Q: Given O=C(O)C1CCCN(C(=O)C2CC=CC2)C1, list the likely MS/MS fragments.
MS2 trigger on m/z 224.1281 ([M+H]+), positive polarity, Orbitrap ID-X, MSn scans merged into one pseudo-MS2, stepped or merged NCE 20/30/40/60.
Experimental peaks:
41.0386	6
42.0338	7
44.0495	8
55.0542	23
56.0494	35
59.0491	3
65.0384	7
67.0540	100
69.0697	5
84.0806	98
95.0126	3
95.0489	6
110.0600	4
112.0756	57
128.0701	3
130.0861	93
178.1226	11
180.1382	3
206.1174	24
224.1279	58
